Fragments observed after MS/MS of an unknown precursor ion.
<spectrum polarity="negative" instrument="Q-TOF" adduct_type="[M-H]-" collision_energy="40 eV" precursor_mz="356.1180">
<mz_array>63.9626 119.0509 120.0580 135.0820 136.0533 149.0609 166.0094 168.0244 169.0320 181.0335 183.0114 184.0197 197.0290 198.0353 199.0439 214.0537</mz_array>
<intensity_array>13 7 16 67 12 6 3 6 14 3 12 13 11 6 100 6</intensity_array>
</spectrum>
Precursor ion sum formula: C16H22NO6S-. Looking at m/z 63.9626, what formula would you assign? O2S-. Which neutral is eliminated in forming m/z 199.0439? C7H11NO3. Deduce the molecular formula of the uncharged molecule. C16H23NO6S. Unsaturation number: 6. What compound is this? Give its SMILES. COCC1(C(=O)O)CCCN1S(=O)(=O)c1ccc(OC)c(C)c1C.
